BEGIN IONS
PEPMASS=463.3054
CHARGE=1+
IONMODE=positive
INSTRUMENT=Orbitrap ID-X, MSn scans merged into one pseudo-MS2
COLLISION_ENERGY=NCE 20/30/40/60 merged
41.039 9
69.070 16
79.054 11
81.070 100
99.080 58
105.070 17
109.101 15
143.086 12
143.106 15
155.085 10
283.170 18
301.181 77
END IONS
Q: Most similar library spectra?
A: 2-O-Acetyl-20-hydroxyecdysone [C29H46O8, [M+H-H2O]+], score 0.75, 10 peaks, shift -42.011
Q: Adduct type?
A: [M+H-H2O]+
Q: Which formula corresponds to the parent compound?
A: C27H44O7
Q: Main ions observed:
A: 301.181 C19H25O3+; 99.080 C6H11O+; 81.070 C6H9+
Q: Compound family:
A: Bile acids, alcohols and derivatives
Q: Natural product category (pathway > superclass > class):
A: Terpenoids; Steroids; Ecdysteroids
Q: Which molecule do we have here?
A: 20-HYDROXYECDYSONE
Q: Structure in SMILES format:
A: CC(C)(O)CCC(O)C(C)(O)C1CCC2(O)C3=CC(=O)C4CC(O)C(O)CC4(C)C3CCC12C
Q: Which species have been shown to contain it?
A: Rhaponticum carthamoides, Ajuga reptans and others
